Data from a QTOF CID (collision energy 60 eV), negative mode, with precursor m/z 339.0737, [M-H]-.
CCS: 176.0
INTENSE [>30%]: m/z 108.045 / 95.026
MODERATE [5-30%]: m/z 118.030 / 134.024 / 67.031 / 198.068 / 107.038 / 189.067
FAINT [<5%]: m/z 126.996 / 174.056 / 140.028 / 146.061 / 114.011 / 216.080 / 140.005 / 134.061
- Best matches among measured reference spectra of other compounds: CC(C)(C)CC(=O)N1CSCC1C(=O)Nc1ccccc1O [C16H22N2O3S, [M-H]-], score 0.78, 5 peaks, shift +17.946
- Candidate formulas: C14H14F2N4O2S (+1.2 ppm), C9H18ClN6O4P (-1.7 ppm), C12H21Cl2F3O3 (-3.0 ppm), C16H21ClN2S2 (-7.3 ppm); 100 CHNOPSFCl formulas within 10 ppm
- Elemental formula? C14H14F2N4O2S
- Key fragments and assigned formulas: 189.067 C10H9N2O2-, 134.024 C7H4NO2-, 118.030 C7H4NO-, 108.045 C6H6NO-
- Structure, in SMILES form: Cc1nsc(NC2CCN(c3ccccc3OC(F)F)C2=O)n1
